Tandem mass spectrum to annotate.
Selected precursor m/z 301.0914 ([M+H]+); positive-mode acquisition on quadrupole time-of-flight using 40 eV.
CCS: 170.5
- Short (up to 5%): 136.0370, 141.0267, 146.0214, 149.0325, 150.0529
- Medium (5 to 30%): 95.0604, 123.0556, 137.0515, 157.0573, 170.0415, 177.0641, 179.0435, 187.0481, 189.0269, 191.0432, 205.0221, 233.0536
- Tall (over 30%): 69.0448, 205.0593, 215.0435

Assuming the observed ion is [M+H]+, M is 301.0914 - 1.0073 = 300.0841 Da.
Got 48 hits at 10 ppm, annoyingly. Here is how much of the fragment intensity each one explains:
C13H15F2N2O2P +0.7 ppm, 97%
C12H11F3N4O2 +2.4 ppm, 100%
C10H8N10O2 +3.2 ppm, 98%
C10H16N6OS2 +4.7 ppm, 98%
With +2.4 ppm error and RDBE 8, C12H11F3N4O2 fits the fragments better than the alternatives.
Peak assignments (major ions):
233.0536 C9H8F3N2O2+, loss of C3H4N2
215.0435 C9H6F3N2O+, loss of C3H6N2O
205.0593 C8H8F3N2O+, loss of C4H4N2O
179.0435 C6H6F3N2O+, loss of C6H6N2O
177.0641 C7H8F3N2+, loss of C5H4N2O2
95.0604 C5H7N2+, loss of C7H5F3N2O2
69.0448 C3H5N2+, loss of C9H7F3N2O2
Everything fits CC(C(=O)Nc1cc(C(F)(F)F)c[nH]c1=O)n1ccnc1, a C12H11F3N4O2 molecule.
